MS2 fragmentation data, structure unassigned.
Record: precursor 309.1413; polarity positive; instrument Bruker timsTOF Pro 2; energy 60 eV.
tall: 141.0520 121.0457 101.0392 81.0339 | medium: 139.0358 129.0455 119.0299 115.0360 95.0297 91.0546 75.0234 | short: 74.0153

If [M+H]+ is correct, the neutral compound is 309.1413 - 1.0073 = 308.1340 Da.
Formula: C16H18F2N2O2, +1.3 ppm, RDBE 8 (one of 33 candidates at 10 ppm).
Working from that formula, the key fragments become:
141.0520 C8H7F2+, loss of C8H12N2O2
139.0358 C8H5F2+, loss of C8H14N2O2
115.0360 C6H5F2+, loss of C10H14N2O2
95.0297 C6H4F+, loss of C10H15FN2O2
91.0546 C7H7+, loss of C9H12F2N2O2; benzyl/tropylium
81.0339 C5H5O+, loss of C11H14F2N2O
75.0234 C6H3+, loss of C10H16F2N2O2
Pretty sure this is CC(c1ccc(F)c(F)c1)N(C)CC(=O)NCc1ccco1 - formula checks out as C16H18F2N2O2.
